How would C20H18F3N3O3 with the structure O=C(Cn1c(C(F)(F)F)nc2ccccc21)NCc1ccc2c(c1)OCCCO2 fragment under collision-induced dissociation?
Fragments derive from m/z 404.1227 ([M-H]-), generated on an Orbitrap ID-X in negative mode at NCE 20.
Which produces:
picco 404.122 int. 97 "C20H17F3N3O3-"
picco 334.118 int. 22 "C17H15F3N3O-"
picco 217.058 int. 60
picco 199.048 int. 34
picco 185.032 int. 100
picco 176.071 int. 13 "C10H10NO2-"
picco 147.056 int. 15
picco 68.995 int. 45 "CF3-"
picco 61.988 int. 7
